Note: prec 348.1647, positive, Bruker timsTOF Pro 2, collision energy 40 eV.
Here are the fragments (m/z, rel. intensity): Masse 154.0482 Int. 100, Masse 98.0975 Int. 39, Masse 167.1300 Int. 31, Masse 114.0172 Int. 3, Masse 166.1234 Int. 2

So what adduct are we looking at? [M+H]+
Formula: C14H20F3N5O2
What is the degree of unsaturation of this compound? 6
Which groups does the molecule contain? amide, piperidine, trifluoromethyl
Top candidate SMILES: CC(C)(NC(=O)C(F)(F)F)C(=O)N1CCCC(Cn2cncn2)C1
